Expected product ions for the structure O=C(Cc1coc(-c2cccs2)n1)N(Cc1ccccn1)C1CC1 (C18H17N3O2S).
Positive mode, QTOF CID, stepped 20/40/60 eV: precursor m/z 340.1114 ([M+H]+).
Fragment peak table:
83.0133 7
92.0500 19
93.0575 10
109.0111 26
110.0065 2
110.9903 12
117.0578 3
132.0811 5
136.0223 4
149.1078 60
164.0169 3
192.0120 100
232.0431 5
340.1117 32
Collision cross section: 172.2
